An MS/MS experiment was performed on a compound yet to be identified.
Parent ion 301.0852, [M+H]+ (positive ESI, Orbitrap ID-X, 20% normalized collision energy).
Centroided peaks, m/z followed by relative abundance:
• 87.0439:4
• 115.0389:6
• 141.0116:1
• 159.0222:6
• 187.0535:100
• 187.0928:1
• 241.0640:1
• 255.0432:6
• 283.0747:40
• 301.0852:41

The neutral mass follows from [M+H]+ as 301.0852 - 1.0073 = 300.0779 Da.
Accurate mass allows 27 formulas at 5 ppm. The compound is C12H16N2O5S (-0.2 ppm, 6 rings plus double bonds).
Which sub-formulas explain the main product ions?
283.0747 C12H15N2O4S+, loss of water (H2O)
255.0432 C10H11N2O4S+, loss of ethanol (C2H6O)
187.0535 C7H11N2O2S+, loss of C5H6O3
159.0222 C5H7N2O2S+, loss of C7H10O3
115.0389 C5H7O3+, loss of C7H10N2O2S
Fragment-to-structure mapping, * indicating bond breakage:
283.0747 *C(=O)CCCC(=O)Nc1nc(C)c(C(=O)OCC)s1
255.0432 *C(=O)c1sc(NC(=O)CCCC(=O)O)nc1C
187.0535 *Nc1nc(C)c(C(=O)OCC)s1
159.0222 *Nc1nc(C)c(C(=O)O*)s1
Final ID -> CCOC(=O)c1sc(NC(=O)CCCC(=O)O)nc1C | C12H16N2O5S
